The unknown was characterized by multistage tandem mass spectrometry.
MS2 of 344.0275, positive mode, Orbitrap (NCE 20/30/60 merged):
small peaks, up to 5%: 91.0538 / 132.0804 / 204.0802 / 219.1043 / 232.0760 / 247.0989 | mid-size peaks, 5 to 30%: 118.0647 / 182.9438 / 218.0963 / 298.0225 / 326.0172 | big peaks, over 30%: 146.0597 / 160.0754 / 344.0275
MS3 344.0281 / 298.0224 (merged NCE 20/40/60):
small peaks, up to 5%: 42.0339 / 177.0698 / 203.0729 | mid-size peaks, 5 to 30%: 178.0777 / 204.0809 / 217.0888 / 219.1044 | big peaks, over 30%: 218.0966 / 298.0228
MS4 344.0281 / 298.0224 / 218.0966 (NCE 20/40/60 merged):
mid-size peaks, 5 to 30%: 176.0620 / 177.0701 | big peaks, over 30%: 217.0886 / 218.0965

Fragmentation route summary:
C17H15BrNO2+, minus CH2O2 gives C16H13BrN+, minus BrH gives C16H12N+
- How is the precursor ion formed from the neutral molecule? [M+H]+
- Deduce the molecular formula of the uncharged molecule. C17H14BrNO2
- Predicted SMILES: CN1C(=O)C(CC(=O)c2ccc(Br)cc2)c2ccccc21
- Molecule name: 3-(4-Bromophenacyl)-1-methyl-2-indolinone
